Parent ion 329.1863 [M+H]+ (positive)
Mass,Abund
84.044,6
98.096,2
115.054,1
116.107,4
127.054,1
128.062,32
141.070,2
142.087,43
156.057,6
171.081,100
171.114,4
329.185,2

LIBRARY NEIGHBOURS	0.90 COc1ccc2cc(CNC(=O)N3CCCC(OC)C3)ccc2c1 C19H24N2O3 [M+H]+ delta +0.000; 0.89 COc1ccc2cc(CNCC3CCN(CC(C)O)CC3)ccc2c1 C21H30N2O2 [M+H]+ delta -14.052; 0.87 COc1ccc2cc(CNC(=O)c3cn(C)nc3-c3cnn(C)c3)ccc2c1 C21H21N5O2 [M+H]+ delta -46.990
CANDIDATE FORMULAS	C19H24N2O3 (+1.0 ppm), C17H29O4P (-4.0 ppm), C15H30ClFO4 (-8.0 ppm), C14H30F2N2S2 (-8.6 ppm), C11H25FN4O6 (+9.8 ppm); 37 CHNOPSFCl formulas within 10 ppm
FORMULA	C19H24N2O3
FRAGMENTS	171.081 C12H11O+, 142.087 C7H12NO2+, 128.062 C10H8+
RDBE	9
SMILES	c1cc2cc(CNC(=O)N3CC(C)OC(C)C3)ccc2cc1OC
NAME	N-[(6-methoxynaphthalen-2-yl)methyl]-2,6-dimethylmorpholine-4-carboxamide
INSTRUMENT	Bruker timsTOF Pro 2
COLLISION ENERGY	stepped 20/40/60 eV
CCS	186.4
